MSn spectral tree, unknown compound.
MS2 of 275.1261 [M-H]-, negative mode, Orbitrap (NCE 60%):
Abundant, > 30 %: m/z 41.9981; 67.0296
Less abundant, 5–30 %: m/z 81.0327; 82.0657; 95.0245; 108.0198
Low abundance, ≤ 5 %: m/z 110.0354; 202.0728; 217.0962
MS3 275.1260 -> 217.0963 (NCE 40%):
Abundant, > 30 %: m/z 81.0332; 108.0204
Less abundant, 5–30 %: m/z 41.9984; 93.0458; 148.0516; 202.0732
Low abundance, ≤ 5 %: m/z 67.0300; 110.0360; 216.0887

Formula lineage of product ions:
C12H15N6O2- -(C2H4NO)-> C10H11N5O-
FORMULA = C12H16N6O2
SMILES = CC(C)n1nccc1C(=O)Nc1cnn(CC(N)=O)c1
